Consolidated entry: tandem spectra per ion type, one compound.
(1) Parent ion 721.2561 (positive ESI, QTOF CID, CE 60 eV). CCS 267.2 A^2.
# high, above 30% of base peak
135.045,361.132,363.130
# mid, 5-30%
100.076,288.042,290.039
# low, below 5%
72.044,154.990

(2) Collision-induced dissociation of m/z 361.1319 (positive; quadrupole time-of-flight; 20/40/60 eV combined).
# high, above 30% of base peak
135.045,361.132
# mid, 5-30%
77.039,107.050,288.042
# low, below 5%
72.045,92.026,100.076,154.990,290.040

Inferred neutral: 360.1244 from 721.2561 as [2M+H]+, 360.1246 from 361.1319 as [M+H]+
{"formula": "C19H21ClN2O3", "fragments": "from the [M+H]+ precursor, 288.042 C15H11ClNO3+, 135.045 C8H7O2+, 107.050 C7H7O+, 100.076 C5H10NO+, 77.039 C6H5+", "smiles": "CCN(CC)C(=O)c1ccc(NC(=O)c2ccc(OC)cc2)cc1Cl"}
